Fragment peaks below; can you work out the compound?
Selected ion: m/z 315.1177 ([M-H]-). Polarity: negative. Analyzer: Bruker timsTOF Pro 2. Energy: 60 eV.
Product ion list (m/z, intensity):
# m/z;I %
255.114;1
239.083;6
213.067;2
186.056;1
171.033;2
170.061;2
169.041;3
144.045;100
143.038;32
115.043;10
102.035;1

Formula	C17H20N2O2S
Smiles	C(C)(C)C1CN(C(=O)c2c[nH]c3ccccc3c2=O)CCS1
